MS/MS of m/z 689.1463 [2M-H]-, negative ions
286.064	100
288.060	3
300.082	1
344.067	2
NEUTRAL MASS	345.0768
FORMULA	C18H16ClNO4
SMILES	O=C(O)COc1cccc(C(=O)N2CCc3c(Cl)cccc3C2)c1
INSTRUMENT	Bruker timsTOF Pro 2
COLLISION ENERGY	60 eV
CCS	244.0
